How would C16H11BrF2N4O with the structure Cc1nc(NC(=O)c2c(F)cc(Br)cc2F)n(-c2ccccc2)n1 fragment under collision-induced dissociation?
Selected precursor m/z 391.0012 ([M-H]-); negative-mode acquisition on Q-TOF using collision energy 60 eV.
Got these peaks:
[78.9193,79%] | [170.9250,100%] | [190.9315,35%] | [222.0512,3%] | [250.0430,13%] | [251.0476,11%] | [329.9675,47%] | [330.9752,2%]
Ion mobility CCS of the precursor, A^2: 179.2
